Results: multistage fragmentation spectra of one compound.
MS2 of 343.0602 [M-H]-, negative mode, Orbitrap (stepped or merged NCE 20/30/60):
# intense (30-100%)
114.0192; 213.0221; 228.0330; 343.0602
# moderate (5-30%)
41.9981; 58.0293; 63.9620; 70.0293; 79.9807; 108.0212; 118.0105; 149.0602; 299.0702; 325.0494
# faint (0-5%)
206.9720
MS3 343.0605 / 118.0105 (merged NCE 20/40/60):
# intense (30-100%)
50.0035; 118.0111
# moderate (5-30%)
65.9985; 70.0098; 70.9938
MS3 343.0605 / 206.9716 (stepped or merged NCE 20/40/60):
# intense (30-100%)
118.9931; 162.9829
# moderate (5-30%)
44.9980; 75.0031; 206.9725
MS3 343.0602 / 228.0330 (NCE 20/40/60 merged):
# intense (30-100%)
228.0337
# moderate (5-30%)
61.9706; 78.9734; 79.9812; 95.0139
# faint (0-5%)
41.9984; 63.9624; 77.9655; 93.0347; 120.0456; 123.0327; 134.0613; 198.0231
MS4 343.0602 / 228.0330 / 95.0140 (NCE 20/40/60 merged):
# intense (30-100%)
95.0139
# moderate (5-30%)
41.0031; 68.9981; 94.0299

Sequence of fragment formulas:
C13H15N2O7S-, minus C4H5NO3 gives C9H10NO4S-
Q: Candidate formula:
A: C13H16N2O7S
Q: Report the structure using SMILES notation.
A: NC(=O)CC(NS(=O)(=O)c1ccc2c(c1)OCCCO2)C(=O)O
